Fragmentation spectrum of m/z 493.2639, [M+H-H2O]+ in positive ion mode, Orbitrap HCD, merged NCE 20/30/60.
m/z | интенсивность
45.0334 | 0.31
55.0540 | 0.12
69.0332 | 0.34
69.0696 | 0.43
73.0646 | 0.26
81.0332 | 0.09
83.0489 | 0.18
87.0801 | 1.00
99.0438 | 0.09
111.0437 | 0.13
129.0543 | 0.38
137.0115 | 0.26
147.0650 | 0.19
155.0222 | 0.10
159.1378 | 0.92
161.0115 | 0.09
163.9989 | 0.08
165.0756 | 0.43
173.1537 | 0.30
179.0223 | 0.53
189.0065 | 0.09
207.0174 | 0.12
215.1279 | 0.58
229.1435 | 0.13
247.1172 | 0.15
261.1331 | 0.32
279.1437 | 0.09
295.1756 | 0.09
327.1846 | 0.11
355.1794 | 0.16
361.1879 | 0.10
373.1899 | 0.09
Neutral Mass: 510.2676
Candidate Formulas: C23H42O12 (-0.9 ppm), C26H32F2N8O (+0.9 ppm), C26H43N2O4PS (-1.8 ppm), C22H40F2N4O5S (-3.1 ppm); 108 CHNOPSFCl formulas within 5 ppm
Formula: C23H42O12
Precursor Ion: C23H41O11+
Fragments: 215.1279 C11H19O4+; 159.1378 C9H19O2+; 87.0801 C5H11O+
Smiles: CCC(C)C(O)C(=O)OC(C(=O)OC(C(=O)OCC(O)C(O)C(O)C(O)CO)C(C)CC)C(C)C
